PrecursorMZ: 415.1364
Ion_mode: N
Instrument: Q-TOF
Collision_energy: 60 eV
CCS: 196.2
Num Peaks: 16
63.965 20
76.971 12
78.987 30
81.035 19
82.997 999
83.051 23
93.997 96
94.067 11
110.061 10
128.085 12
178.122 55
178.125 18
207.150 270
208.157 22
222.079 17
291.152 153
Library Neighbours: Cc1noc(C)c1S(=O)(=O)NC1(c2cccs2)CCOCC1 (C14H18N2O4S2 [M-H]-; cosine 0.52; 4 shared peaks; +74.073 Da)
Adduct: [M+HCOO]-
Formula: C17H26N2O3S2
Smiles: CS(=O)(=O)N1CCCC(C(=O)NC(c2cccs2)C2CCCC2)C1
